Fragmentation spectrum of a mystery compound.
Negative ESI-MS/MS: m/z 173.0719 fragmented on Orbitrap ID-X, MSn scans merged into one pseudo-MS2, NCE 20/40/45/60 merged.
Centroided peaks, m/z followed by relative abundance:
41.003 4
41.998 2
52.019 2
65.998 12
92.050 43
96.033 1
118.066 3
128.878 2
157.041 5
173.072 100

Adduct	[M-H]-
Formula	C10H10N2O
Groups	lactam, benzene ring
Smiles	CC1=NN(c2ccccc2)C(=O)C1
Name	edaravone
Reported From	Homo sapiens
